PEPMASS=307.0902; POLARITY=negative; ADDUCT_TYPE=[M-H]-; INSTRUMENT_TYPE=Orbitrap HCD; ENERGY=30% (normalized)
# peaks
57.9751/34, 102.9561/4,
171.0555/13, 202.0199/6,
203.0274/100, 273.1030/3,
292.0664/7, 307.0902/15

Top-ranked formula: C18H16N2OS. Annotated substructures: thioether; benzene ring; pyrimidine. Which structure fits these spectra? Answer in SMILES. CC(Sc1nc(=O)cc(-c2ccccc2)[nH]1)c1ccccc1.
